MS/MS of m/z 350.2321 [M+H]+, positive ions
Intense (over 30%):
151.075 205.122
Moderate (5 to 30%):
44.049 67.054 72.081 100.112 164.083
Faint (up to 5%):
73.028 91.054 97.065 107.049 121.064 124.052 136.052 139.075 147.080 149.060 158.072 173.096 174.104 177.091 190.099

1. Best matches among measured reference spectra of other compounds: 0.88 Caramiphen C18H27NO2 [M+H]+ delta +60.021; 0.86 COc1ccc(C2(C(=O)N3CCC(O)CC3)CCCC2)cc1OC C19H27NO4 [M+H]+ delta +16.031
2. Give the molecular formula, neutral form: C20H31NO4
3. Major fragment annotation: 205.122 C13H17O2+; 151.075 C9H11O2+; 100.112 C6H14N+; 72.081 C4H10N+; 67.054 C5H7+
4. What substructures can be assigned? ester; methoxy; tertiary amine; benzene ring
5. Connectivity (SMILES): CCN(CC)CCOC(=O)C1(c2ccc(OC)c(OC)c2)CCCC1
6. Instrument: Orbitrap ID-X
7. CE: NCE 60
